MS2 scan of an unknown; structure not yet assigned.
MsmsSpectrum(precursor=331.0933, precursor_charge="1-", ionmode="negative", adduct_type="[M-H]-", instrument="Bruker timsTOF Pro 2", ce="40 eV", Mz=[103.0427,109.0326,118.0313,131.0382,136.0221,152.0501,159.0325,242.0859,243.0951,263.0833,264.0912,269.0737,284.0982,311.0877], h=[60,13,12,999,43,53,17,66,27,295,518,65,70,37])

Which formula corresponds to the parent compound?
C17H17FN2O2S
What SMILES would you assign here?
CSCc1ccc(NC(=O)c2ccc(F)c(NC(C)=O)c2)cc1
